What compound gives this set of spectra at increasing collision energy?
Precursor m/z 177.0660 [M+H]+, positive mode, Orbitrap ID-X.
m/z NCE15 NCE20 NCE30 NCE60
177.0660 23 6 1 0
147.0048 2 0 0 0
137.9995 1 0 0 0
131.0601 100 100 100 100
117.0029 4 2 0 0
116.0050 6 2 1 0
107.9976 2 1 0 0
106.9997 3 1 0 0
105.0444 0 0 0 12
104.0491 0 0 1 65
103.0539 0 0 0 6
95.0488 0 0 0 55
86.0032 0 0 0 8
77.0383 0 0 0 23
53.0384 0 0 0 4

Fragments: 131.0601 C8H7N2+; 77.0383 C6H5+
Formula: C9H8N2O2
Smiles: O=C(O)Cc1[nH]nc2ccccc12
Name: 2-(1H-indazol-3-yl)acetic acid
